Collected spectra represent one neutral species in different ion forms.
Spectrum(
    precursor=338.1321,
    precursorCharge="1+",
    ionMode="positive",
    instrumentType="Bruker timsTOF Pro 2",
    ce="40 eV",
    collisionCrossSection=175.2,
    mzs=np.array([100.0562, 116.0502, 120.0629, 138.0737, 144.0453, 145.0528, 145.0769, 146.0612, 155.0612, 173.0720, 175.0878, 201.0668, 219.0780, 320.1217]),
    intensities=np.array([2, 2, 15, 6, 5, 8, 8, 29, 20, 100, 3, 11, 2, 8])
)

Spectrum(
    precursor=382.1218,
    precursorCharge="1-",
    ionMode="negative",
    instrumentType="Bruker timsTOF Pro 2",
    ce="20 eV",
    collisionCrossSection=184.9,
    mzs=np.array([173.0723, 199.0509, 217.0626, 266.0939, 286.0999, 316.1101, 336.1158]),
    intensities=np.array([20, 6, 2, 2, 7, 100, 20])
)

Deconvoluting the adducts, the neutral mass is 337.1248 from 338.1321 as [M+H]+; 337.1236 from 382.1218 as [M+HCOO]-.
{"formula": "C16H17F2N3O3", "fragments": "from the [M+HCOO]- precursor, 336.1158 C16H16F2N3O3-; 316.1101 C16H15FN3O3-; 286.0999 C15H13FN3O2-; 199.0509 C11H7N2O2-; 173.0723 C10H9N2O-", "smiles": "Cn1nc(CC(=O)N2CC(F)(F)CC2CO)c2ccccc2c1=O", "name": "4-{2-[4,4-difluoro-2-(hydroxymethyl)pyrrolidin-1-yl]-2-oxoethyl}-2-methyl-1,2-dihydrophthalazin-1-one"}
